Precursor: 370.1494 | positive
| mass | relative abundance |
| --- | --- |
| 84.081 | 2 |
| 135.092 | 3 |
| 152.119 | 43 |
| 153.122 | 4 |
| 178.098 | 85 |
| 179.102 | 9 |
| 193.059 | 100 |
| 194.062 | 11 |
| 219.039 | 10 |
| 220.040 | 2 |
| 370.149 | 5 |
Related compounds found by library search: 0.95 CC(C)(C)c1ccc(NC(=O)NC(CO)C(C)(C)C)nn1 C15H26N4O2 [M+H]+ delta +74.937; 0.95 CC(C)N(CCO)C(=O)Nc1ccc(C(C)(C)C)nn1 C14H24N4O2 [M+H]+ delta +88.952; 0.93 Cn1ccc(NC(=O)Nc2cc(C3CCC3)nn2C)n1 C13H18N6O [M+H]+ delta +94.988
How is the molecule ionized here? [M+H]+
Suggest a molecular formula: C16H18F3N5O2
From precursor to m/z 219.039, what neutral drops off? C8H13N3
Which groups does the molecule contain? urea, pyridine, piperidine, pyrazole, trifluoromethyl
Compound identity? N-[2-oxo-1-(2,2,2-trifluoroethyl)-1,2-dihydropyridin-3-yl]-2-(1H-pyrazol-4-yl)piperidine-1-carboxamide
Inferred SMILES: O=C(Nc1cccn(CC(F)(F)F)c1=O)N1CCCCC1c1cn[nH]c1
Instrument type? Bruker timsTOF Pro 2
Which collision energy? 20 eV
Collision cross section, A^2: 181.0
